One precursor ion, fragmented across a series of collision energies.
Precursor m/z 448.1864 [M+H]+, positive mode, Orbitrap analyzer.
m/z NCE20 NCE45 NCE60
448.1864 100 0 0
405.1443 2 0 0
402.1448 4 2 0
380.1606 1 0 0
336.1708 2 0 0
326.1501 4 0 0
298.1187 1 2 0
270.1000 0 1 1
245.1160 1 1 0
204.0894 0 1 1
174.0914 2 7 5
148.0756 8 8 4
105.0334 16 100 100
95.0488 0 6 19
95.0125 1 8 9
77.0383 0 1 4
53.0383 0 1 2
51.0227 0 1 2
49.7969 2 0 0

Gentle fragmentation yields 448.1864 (C25H26N3O5+) as the main ion, while stronger fragmentation makes 105.0334 (C7H5O+) the main ion.
Which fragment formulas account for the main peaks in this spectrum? 105.0334 C7H5O+
Molecular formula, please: C25H25N3O5
Which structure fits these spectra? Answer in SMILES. c1cccc(C(=O)N2CCN(c3ccc(C(=O)OCC)cc3NC(=O)c3ccco3)CC2)c1
